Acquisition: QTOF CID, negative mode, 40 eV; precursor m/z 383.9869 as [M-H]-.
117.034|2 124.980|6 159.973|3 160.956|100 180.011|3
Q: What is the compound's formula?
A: C16H13Cl2NO4S
Q: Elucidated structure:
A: O=C(COc1ccc(Cl)cc1Cl)NC1CS(=O)(=O)c2ccccc21
